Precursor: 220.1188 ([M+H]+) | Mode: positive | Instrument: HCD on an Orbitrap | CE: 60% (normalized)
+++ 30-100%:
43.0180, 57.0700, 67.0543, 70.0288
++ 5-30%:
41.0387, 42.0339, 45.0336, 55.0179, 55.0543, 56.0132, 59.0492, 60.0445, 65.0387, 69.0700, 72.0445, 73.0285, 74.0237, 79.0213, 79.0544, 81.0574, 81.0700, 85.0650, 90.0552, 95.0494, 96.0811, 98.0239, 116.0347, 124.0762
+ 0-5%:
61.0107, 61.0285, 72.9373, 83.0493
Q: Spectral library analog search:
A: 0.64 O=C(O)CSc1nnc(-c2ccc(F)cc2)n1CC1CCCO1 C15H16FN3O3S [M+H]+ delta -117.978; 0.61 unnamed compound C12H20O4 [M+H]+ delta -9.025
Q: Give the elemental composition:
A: C9H17NO5
Q: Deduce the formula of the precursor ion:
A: C9H18NO5+
Q: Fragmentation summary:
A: 95.0494 C6H7O+, 90.0552 C3H8NO2+, 70.0288 C3H4NO+, 67.0543 C5H7+, 57.0700 C4H9+, 56.0132 C2H2NO+, 43.0180 C2H3O+, 41.0387 C3H5+
Q: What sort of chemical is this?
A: Alcohols and polyols
Q: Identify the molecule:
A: pantothenic acid
Q: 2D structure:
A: CC(C)(CO)C(O)C(=O)NCCC(=O)O
Q: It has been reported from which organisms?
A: Caenorhabditis elegans
